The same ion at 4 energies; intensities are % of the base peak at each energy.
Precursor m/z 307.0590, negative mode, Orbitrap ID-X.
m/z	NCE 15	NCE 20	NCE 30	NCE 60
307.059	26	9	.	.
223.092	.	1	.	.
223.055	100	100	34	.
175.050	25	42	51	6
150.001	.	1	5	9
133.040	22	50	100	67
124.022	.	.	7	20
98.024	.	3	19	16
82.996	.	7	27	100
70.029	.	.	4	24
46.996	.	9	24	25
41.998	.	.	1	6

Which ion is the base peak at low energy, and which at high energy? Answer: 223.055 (C10H11N2O2S-) and 82.996 (C4H3S-), respectively.
adduct	[M-H]-
fragments	223.055 C10H11N2O2S-, 175.050 C9H7N2O2-, 133.040 C7H5N2O-, 124.022 C6H6NS-, 98.024 C4H4NO2-, 82.996 C4H3S-, 70.029 C3H4NO-, 46.996 CH3S-
formula	C14H16N2O2S2
smiles	CSc1ncccc1C(=O)NCC(C)(O)c1cccs1
